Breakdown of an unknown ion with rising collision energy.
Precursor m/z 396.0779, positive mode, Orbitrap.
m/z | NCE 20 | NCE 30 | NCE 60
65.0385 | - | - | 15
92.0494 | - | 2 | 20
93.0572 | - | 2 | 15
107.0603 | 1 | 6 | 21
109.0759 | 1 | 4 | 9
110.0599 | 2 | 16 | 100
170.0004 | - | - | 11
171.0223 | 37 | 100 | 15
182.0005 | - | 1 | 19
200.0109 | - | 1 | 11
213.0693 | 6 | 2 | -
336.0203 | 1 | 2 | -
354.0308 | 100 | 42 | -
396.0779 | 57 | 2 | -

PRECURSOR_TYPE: [M+H]+
Major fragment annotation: 354.0308 C14H13ClN3O4S+; 182.0005 C8H5ClNO2+; 171.0223 C6H7N2O2S+; 170.0004 C7H5ClNO2+; 107.0603 C6H7N2+; 93.0572 C6H7N+; 92.0494 C6H6N+
MolecularFormula: C17H18ClN3O4S
Which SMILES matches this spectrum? CC(C)N(Cc1ccccn1)S(=O)(=O)c1cc2c(cc1Cl)NC(=O)CO2
